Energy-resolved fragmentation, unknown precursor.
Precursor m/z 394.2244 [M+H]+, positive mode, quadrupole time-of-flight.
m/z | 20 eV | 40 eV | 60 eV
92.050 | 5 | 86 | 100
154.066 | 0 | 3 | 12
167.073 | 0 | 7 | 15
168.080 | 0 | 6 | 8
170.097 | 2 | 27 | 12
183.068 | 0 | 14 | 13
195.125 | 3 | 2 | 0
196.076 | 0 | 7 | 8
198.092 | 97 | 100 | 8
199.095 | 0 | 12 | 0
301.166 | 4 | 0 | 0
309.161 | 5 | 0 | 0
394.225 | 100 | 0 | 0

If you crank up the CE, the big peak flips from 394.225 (C22H28N5O2+) to 92.050 (C6H6N+).
Fragments	198.092 C13H12NO+, 170.097 C12H12N+, 167.073 C12H9N+, 154.066 C11H8N+, 92.050 C6H6N+
Formula	C22H27N5O2
Name	N,N-dimethyl-5-[1-({2-[(pyridin-3-yl)methoxy]phenyl}methyl)piperidin-3-yl]-1,2,4-oxadiazol-3-amine
Smiles	C1C(c2nc(N(C)C)no2)CCCN1Cc1ccccc1OCc1cccnc1
